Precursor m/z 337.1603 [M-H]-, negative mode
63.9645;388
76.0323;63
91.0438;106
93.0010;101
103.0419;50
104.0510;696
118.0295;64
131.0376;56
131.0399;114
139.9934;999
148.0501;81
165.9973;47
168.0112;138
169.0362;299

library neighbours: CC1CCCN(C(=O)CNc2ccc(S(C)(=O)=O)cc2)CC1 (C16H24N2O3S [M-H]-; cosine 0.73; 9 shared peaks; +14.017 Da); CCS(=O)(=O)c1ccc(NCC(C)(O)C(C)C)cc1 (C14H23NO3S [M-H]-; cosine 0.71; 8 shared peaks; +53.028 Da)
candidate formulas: C17H24ClFN4 (+0.7 ppm), C12H21F3N6O2 (-0.7 ppm), C17H26N2O3S (+3.4 ppm), C16H28ClFO4 (+4.6 ppm); 41 CHNOPSFCl formulas within 10 ppm
formula: C17H26N2O3S
precursor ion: C17H25N2O3S-
fragments: 168.0112 C7H6NO2S-; 165.9973 C7H4NO2S-; 139.9934 C6H4O2S-; 131.0376 C8H5NO-; 104.0510 C7H6N-; 93.0010 C2H5O2S-; 91.0438 C6H5N-; 76.0323 C6H4-
smiles: CCS(=O)(=O)c1ccc(NCC(=O)N2CCCCCCC2)cc1
instrument: Bruker timsTOF Pro 2
collision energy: 60 eV
ccs: 183.5
